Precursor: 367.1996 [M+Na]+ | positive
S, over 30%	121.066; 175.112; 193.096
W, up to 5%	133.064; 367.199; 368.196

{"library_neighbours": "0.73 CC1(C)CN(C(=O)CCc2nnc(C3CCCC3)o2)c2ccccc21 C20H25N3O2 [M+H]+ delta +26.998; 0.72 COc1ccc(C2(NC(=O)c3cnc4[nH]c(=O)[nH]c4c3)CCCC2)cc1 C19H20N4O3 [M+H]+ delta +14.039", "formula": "C20H28N2O3", "rdbe": "8", "groups": "amide, methoxy, benzene ring", "smiles": "O(C)c1ccc(C2(NC(=O)CCNC(=O)C3CC3C)CCCC2)cc1", "instrument": "Bruker timsTOF Pro 2", "collision_energy": "40 eV", "ccs": "183.8"}
